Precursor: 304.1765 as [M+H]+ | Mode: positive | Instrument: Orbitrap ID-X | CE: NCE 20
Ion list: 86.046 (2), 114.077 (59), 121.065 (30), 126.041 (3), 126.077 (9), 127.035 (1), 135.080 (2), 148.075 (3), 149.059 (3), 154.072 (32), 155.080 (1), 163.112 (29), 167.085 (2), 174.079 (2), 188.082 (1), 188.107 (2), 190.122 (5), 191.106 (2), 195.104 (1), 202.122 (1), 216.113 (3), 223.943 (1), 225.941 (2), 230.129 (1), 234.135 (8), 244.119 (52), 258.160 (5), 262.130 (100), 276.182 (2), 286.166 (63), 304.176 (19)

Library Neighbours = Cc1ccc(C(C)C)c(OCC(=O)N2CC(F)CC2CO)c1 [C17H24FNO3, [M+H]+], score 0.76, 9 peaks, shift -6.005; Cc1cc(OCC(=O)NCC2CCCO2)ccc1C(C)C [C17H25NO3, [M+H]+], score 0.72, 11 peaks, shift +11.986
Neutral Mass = 303.1695
Candidate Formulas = C15H21N5O2 (-1.0 ppm), C12H25ClF3N3 (+1.0 ppm), C10H22ClN9 (+1.8 ppm), C10H21F4N5O (+3.3 ppm), C12H22FN5O3 (-4.8 ppm); 9 CHNOPSFCl formulas within 5 ppm
Formula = C15H21N5O2
Smiles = c1cc(C(C)C)c(OCC(=O)Nc2nnn(CC)n2)cc1C
